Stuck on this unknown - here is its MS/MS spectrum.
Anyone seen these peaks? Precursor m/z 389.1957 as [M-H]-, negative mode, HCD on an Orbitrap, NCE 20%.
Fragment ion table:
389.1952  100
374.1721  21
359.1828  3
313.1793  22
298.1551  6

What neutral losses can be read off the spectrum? CH3 (a methyl radical) to 374.1721; CH2O (formaldehyde) to 359.1828. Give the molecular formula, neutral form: C22H30O6. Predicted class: Prenol lipids / Terpene lactones. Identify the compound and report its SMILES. COc1c(C(C)C)c(O)c(O)c2c1C(OC)C1OC(=O)C23CCCC(C)(C)C13. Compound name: 11,12-Dihydroxy-7,14-dimethoxy-8,11,13-abietatrien-20,6-olide.
